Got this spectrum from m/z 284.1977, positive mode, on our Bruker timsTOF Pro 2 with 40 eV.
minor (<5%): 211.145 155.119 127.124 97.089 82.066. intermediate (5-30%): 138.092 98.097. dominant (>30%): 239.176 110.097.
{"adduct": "[M+H]+", "neutral_mass": "283.1896", "candidate_formulas": "C14H25N3O3 (+2.9 ppm), C12H27F2N3S (+3.7 ppm), C12H22FN7 (-5.8 ppm), C9H26ClN7O (+6.0 ppm); 9 CHNOPSFCl formulas within 10 ppm", "formula": "C14H25N3O3", "smiles": "NC(=O)C1(C)CCCCN1CC(=O)NC1CCOCC1"}
